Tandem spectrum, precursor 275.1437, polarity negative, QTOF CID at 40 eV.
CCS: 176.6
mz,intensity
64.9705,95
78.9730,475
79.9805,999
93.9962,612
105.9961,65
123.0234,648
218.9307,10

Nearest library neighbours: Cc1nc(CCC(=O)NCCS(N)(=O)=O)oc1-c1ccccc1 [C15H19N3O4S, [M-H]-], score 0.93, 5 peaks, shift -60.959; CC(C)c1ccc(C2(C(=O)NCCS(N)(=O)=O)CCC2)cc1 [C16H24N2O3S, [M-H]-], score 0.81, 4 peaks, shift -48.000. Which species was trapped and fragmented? [M-H]-. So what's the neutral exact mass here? 276.1508. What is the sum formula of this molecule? C12H24N2O3S. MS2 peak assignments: 123.0234 C2H7N2O2S-, 105.9961 C2H4NO2S-, 93.9962 CH4NO2S-, 79.9805 H2NO2S-, 78.9730 HNO2S-, 64.9705 HO2S-. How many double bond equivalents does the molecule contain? 2. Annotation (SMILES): CC(CC(=O)NCCS(N)(=O)=O)C1CCCCC1.
